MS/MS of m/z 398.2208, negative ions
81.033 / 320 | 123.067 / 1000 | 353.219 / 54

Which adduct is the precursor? [M+HCOO]-. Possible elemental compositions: C18H32N3O2P (-1.7 ppm), C20H27N5O (+2.9 ppm), C19H31NO5 (+6.7 ppm); 22 CHNOPSFCl formulas within 10 ppm. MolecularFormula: C20H27N5O. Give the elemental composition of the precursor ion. C21H28N5O3-. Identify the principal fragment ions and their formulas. 353.219 C20H27N5O-; 123.067 C5H7N4-. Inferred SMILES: c1(CCNC(=O)N2CCn3ncnc3C2)ccc(C2CCCCC2)cc1. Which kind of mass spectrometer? Bruker timsTOF Pro 2. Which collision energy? 40 eV. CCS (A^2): 202.0.
